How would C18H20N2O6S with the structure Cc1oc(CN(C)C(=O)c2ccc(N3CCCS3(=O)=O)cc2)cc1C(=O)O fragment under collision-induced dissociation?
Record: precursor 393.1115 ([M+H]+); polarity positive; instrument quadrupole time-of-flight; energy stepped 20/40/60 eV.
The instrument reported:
393.113:4[C18H21N2O6S+] 255.081:59[C11H15N2O3S+] 224.039:100[C10H10NO3S+] 163.088:2[C9H11N2O+] 139.040:86[C7H7O3+] 132.045:16[C8H6NO+] 121.029:37[C7H5O2+] 106.066:6[C7H8N+] 93.035:3[C6H5O+] 79.019:4[C5H3O+]
CCS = 197.3
